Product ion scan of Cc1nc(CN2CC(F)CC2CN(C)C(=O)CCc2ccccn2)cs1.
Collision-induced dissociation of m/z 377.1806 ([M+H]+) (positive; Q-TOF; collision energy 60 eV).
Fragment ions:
```
<106.0655, 100> C7H8N+
<134.0604, 64> C8H8NO+
<112.0220, 16> C5H6NS+
<78.0341, 12> C5H4N+
<70.9954, 6>
```
CCS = 183.0
